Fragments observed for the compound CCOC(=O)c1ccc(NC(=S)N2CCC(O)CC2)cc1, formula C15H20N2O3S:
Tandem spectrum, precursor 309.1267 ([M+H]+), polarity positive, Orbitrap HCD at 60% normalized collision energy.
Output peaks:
55.0176   11 <C3H3O+>, 55.0540   18 <C4H7+>, 56.0492   49 <C3H6N+>, 57.0332   26 <C3H5O+>, 67.0538   8 <C5H7+>,
71.9899   14 <C2H2NS+>, 74.0055   11 <C2H4NS+>, 84.0804   100 <C5H10N+>, 85.0644   12 <C5H9O+>, 102.0909   15 <C5H12NO+>,
116.0161   7 <C4H6NOS+>, 136.0210   6 <C7H6NS+>, 144.0474   31 <C6H10NOS+>, 180.0112   18 <C8H6NO2S+>, 208.0427   12 <C10H10NO2S+>
